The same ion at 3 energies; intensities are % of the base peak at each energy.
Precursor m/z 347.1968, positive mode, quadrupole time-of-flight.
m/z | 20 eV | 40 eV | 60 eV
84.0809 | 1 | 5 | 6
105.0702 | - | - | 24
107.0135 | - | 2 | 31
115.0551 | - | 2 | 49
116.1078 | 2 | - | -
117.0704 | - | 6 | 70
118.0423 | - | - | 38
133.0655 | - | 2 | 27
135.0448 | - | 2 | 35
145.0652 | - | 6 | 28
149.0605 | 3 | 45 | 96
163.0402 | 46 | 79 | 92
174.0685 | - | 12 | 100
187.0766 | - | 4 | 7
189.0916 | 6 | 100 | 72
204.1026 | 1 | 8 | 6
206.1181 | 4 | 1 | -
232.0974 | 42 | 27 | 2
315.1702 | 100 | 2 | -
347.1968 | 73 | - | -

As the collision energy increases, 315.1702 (C18H23N2O3+) gives way to 174.0685 (C11H10O2+) as the dominant ion.
Question: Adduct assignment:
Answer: [M+H]+
Question: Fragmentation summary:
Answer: 315.1702 C18H23N2O3+; 232.0974 C13H14NO3+; 189.0916 C12H13O2+; 174.0685 C11H10O2+; 149.0605 C9H9O2+; 145.0652 C10H9O+; 135.0448 C8H7O2+; 133.0655 C9H9O+
Question: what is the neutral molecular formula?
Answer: C19H26N2O4
Question: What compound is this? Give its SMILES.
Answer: COC1(CNC(=O)N2CCCC2c2cccc3c2OCCO3)CCC1
Question: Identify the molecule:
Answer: 2-(2,3-dihydro-1,4-benzodioxin-5-yl)-N-[(1-methoxycyclobutyl)methyl]pyrrolidine-1-carboxamide
